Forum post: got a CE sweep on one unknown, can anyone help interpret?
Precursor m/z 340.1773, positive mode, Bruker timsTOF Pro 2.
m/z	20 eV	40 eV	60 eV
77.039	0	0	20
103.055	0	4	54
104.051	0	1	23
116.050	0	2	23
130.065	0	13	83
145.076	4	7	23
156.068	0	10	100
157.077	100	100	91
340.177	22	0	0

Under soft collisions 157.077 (C10H9N2+) leads; under hard collisions 156.068 (C10H8N2+) leads.
Q: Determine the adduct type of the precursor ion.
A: [M+H]+
Q: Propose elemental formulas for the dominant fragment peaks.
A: 157.077 C10H9N2+, 156.068 C10H8N2+, 145.076 C9H9N2+, 77.039 C6H5+
Q: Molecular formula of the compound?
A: C18H21N5O2
Q: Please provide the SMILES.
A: Cn1cc(OC2COCC2NCc2nccn2-c2ccccc2)cn1
